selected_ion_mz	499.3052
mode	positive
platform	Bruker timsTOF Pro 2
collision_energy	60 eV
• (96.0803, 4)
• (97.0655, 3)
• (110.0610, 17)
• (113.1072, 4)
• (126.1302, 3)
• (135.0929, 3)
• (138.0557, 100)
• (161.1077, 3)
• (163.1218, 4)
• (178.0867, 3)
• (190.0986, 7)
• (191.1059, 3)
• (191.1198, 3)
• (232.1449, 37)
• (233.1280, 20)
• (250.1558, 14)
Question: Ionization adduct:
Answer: [2M+H]+
Question: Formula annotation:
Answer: C13H19N3O2
Question: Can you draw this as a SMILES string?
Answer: Cc1cc(CCC(=O)N2CC3CCC3(N)C2)no1
